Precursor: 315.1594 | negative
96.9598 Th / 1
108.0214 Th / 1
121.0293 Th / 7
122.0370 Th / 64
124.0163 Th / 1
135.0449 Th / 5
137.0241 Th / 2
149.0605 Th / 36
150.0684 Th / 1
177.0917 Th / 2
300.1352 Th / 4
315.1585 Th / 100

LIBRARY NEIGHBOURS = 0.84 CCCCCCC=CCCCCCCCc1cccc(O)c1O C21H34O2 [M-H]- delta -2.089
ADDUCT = [M-H]-
CANDIDATE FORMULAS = C14H24F4O3 (+1.6 ppm), C20H25FS (+1.8 ppm), C12H21FN6O3 (+2.4 ppm), C19H24O4 (-2.5 ppm); 13 CHNOPSFCl formulas within 5 ppm
FORMULA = C19H24O4
PRECURSOR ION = C19H23O4-
FRAGMENTS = 300.1352 C18H20O4-; 149.0605 C9H9O2-; 135.0449 C8H7O2-; 122.0370 C7H6O2-; 121.0293 C7H5O2-
CLASS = Lignans, neolignans and related compounds > Dibenzylbutane lignans
SMILES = C(c1ccc(O)c(O)c1)C(C)C(C)Cc1ccc(O)c(OC)c1
INSTRUMENT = Orbitrap ID-X
COLLISION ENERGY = NCE 20/45/60 merged
